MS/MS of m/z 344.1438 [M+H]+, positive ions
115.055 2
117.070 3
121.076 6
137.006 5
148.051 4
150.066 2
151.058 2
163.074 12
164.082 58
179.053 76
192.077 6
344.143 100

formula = C18H21N3O2S
fragments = 192.077 C9H10N3O2+, 179.053 C10H11OS+, 164.082 C8H10N3O+, 148.051 C7H6N3O+, 137.006 C7H5OS+, 121.076 C7H9N2+
groups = amide; thiophene
smiles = CC1CCc2sc(C(=O)N3CCc4nn(C)c(=O)cc4C3)cc2C1
instrument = Bruker timsTOF Pro 2
collision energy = stepped 20/40/60 eV
ccs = 190.1
